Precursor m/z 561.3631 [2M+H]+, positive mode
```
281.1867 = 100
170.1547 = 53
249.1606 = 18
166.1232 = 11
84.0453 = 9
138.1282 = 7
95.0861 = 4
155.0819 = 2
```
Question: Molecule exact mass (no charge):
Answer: 280.1787
Question: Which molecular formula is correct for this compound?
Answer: C15H24N2O3
Question: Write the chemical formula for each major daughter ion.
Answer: 281.1867 C15H25N2O3+, 249.1606 C14H21N2O2+, 170.1547 C10H20NO+
Question: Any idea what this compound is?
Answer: N-[(cyclohex-3-en-1-yl)methyl]-N-(2-methoxyethyl)-5-oxopyrrolidine-2-carboxamide
Question: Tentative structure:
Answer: COCCN(CC1CC=CCC1)C(=O)C1CCC(=O)N1
Question: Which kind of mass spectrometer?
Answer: Bruker timsTOF Pro 2
Question: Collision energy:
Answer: stepped 20/40/60 eV
Question: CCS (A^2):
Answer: 230.2
